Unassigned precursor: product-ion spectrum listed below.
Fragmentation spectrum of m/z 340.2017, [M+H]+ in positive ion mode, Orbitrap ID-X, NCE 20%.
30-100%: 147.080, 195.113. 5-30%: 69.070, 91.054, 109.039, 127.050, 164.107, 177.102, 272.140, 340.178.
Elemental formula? C20H25N3O2
SMILES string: COc1ccc(C2(NC(=O)c3cc(C)n(C(C)C4CC4)n3)CC2)cc1
What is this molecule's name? 1-(1-cyclopropylethyl)-N-[1-(4-methoxyphenyl)cyclopropyl]-5-methyl-1H-pyrazole-3-carboxamide
